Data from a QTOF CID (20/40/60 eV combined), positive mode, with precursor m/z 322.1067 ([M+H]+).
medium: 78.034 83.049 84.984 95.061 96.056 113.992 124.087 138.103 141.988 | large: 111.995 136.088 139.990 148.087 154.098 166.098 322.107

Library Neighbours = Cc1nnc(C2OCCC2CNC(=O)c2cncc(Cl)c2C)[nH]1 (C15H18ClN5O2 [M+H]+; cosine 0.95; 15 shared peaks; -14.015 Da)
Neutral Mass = 321.0993
Candidate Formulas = C14H16ClN5O2 (+0.5 ppm), C13H16N5O3P (+1.1 ppm), C14H24ClNOS2 (+2.0 ppm), C12H15N7O2S (-4.3 ppm), C9H16ClF4N5O (+4.6 ppm); 63 CHNOPSFCl formulas within 10 ppm
Formula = C14H16ClN5O2
Precursor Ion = C14H17ClN5O2+
Smiles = Cc1nnc(C2OCCC2CNC(=O)c2ccncc2Cl)[nH]1
Name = 3-chloro-N-{[(2S,3S)-2-(5-methyl-4H-1,2,4-triazol-3-yl)oxolan-3-yl]methyl}pyridine-4-carboxamide
